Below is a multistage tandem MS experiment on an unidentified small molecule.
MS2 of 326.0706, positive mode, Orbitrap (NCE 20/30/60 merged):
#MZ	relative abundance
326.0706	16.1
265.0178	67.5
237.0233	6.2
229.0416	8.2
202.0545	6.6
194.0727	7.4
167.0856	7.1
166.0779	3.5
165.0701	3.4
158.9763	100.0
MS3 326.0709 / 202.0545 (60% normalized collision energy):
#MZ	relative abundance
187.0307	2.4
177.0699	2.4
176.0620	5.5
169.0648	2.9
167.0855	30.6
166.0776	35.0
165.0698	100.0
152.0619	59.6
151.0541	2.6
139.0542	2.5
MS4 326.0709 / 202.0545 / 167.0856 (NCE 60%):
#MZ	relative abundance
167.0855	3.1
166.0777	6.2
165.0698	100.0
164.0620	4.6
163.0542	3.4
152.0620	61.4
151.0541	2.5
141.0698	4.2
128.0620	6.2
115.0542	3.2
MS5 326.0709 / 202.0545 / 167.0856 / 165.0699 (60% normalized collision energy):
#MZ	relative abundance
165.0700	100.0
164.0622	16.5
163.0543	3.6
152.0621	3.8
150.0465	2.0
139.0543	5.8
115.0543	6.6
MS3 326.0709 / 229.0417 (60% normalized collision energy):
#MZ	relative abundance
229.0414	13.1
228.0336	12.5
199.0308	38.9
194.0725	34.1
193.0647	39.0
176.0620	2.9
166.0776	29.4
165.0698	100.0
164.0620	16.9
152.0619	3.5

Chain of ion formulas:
C16H18Cl2NO2+, minus C3H7ClNO2 gives C13H11Cl+, minus Cl gives C13H11+, minus H2 gives C13H9+
C16H18Cl2NO2+, minus C2H8ClNO gives C14H10ClO+
adduct: [M+H]+
formula: C16H17Cl2NO2
smiles: OCCNCc1cccc(OCc2ccc(Cl)cc2Cl)c1
